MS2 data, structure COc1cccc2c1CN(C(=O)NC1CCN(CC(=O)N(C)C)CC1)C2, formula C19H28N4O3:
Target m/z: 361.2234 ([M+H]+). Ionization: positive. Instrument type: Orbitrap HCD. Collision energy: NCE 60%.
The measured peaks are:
44.050 91 C2H6N+
58.065 106 C3H8N+
96.081 95 C6H10N+
139.087 999 C7H11N2O+
176.071 241
